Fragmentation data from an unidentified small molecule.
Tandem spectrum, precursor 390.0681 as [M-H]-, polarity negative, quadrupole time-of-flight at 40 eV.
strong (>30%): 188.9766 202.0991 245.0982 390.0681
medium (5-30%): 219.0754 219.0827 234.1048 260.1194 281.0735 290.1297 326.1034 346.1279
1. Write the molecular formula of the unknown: C18H18ClN3O3S
2. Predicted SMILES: C1CCC(c2nc3cc(NS(=O)(=O)c4cccc(C)c4Cl)ccc3[nH]2)O1
